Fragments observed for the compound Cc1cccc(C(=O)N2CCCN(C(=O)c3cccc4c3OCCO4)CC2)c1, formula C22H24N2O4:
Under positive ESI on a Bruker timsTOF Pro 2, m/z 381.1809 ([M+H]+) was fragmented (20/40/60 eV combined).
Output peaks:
163.040; 1.00 "C9H7O3+" | 381.181; 0.17 "C22H25N2O4+" | 107.013; 0.12 "C6H3O2+" | 119.049; 0.06 "C8H7O+" | 91.054; 0.04 "C7H7+" | 107.050; 0.04 "C7H7O+" | 135.045; 0.03 "C8H7O2+" | 79.054; 0.02 "C6H7+"
CCS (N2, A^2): 187.3
